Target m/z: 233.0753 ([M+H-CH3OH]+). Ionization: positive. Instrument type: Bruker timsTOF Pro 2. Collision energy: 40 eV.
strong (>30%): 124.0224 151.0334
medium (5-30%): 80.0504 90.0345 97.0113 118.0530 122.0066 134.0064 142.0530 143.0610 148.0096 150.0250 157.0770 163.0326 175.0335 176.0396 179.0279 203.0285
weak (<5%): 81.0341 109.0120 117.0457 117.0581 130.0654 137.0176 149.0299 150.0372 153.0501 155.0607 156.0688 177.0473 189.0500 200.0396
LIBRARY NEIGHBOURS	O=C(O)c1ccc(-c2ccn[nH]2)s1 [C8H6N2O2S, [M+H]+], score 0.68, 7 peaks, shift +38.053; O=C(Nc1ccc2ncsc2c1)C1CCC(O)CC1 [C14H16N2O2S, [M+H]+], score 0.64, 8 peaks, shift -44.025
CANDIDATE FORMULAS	C11H10F2N6 (+2.8 ppm), C13H16N2O2S (+3.7 ppm), C10H15ClF2N4 (-4.1 ppm), C8H17ClN6S (+7.0 ppm); 25 CHNOPSFCl formulas within 10 ppm
FORMULA	C13H16N2O2S
PRECURSOR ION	C12H13N2OS+
FRAGMENTS	203.0285 C10H7N2OS+, 163.0326 C8H7N2S+, 151.0334 C7H7N2S+, 150.0250 C7H6N2S+, 134.0064 C7H4NS+, 124.0224 C6H6NS+, 122.0066 C6H4NS+, 80.0504 C5H6N+
SMILES	CCc1cc(C#N)c(NC(=O)C(OC)C2CC2)s1
NAME	N-(3-cyano-5-ethylthiophen-2-yl)-2-cyclopropyl-2-methoxyacetamide
